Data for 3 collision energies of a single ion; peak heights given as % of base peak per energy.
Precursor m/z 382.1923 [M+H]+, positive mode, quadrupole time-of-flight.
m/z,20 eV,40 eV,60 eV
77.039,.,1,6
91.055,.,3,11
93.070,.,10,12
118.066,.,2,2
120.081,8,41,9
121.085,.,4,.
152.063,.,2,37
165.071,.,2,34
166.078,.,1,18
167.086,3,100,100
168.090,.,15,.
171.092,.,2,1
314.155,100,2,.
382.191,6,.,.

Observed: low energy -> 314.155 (C22H20NO+) base peak; high energy -> 167.086 (C13H11+) base peak.
FRAGMENTS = 314.155 C22H20NO+, 167.086 C13H11+, 166.078 C13H10+, 165.071 C13H9+, 120.081 C8H10N+, 93.070 C7H9+, 91.055 C7H7+
FORMULA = C25H23N3O
SMILES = O=C(NCc1ccc(Cn2cccn2)cc1)C(c1ccccc1)c1ccccc1
